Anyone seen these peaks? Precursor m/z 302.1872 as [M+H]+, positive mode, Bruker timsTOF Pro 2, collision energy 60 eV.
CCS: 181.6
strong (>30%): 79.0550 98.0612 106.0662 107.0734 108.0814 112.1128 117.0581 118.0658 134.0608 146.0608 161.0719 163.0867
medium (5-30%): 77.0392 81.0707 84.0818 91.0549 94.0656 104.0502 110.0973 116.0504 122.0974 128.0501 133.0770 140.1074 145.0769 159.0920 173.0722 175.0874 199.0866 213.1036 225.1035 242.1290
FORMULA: C17H23N3O2
SMILES: CC1CC(C(=O)Nc2ccc3c(c2)NC(=O)CC3)CCN1C
